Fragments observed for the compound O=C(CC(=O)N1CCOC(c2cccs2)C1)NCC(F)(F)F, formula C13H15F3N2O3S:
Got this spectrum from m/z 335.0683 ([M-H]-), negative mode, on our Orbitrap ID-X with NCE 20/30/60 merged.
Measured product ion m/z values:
intense, > 30 %: m/z 210.059 [C10H12NO2S-],166.011,125.006,122.022 [C4H3F3N-],68.995 [CF3-]
moderate, 5–30 %: m/z 335.068 [C13H14F3N2O3S-],168.048,126.056 [C6H8NO2-],102.016 [C4H2F2N-],84.045 [C4H6NO-],82.996 [C4H3S-],59.013
